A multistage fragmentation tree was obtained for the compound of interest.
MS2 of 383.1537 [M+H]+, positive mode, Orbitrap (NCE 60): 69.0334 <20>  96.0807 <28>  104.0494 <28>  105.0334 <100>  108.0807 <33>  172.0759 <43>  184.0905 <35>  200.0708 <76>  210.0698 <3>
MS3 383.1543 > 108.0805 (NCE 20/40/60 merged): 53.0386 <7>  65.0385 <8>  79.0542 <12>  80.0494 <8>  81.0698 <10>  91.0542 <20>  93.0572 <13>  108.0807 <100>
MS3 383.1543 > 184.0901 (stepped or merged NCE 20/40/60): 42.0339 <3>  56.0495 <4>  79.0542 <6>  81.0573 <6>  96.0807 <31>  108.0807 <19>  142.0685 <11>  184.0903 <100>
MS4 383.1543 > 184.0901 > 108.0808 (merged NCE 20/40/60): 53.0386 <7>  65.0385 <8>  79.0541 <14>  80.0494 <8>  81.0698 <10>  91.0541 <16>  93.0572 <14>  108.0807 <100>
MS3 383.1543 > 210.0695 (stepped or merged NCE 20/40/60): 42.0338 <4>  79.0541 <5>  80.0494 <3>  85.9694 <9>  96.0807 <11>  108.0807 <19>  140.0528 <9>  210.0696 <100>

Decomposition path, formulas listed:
C20H23N4O2S+ -(C12H9NO2)-> C8H14N3S+
C20H23N4O2S+ -(C11H11NO)-> C9H12N3OS+
- What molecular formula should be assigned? C20H22N4O2S
- Report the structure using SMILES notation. Cc1oc(-c2ccccc2)nc1CC(=O)Nc1ncc(C2CCNCC2)s1
